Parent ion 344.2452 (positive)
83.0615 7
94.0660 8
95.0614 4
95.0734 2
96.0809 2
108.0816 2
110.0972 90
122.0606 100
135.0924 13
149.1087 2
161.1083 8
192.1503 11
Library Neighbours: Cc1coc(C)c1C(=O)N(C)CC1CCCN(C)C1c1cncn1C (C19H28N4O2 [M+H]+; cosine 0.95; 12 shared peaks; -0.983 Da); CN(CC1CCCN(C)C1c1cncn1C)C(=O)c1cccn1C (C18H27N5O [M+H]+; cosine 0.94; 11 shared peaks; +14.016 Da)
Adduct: [M+H]+
Neutral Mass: 343.2372
Formula: C19H29N5O
Precursor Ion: C19H30N5O+
Fragments: 192.1503 C11H18N3+; 161.1083 C10H13N2+; 135.0924 C8H11N2+; 122.0606 C7H8NO+; 110.0972 C7H12N+; 95.0614 C5H7N2+; 94.0660 C6H8N+; 83.0615 C4H7N2+
Smiles: Cc1ccn(C)c1C(=O)N(C)CC1CCCN(C)C1c1cncn1C
Instrument: Bruker timsTOF Pro 2
Collision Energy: 40 eV
Ccs: 261.6
